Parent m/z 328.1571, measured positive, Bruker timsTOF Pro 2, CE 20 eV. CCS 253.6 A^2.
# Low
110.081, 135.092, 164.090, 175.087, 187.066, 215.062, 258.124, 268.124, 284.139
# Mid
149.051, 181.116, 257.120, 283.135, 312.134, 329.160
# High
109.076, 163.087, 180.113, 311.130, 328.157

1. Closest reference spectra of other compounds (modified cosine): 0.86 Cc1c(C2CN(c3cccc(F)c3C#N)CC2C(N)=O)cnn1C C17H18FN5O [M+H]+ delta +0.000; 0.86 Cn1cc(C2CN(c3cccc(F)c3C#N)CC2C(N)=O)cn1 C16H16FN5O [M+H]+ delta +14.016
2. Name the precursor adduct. [M+H]+
3. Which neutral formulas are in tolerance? C17H18FN5O (+0.9 ppm), C19H22ClN3 (-1.2 ppm), C20H17N5 (+4.4 ppm), C13H24ClF2N3O2 (-8.2 ppm); 36 CHNOPSFCl formulas within 10 ppm
4. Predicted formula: C17H18FN5O
5. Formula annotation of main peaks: 311.130 C17H16FN4O+, 257.120 C14H14FN4+, 180.113 C9H14N3O+, 163.087 C9H11N2O+, 109.076 C6H9N2+
6. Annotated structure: Cc1c(C2CN(c3ccc(F)cc3C#N)CC2C(N)=O)cnn1C
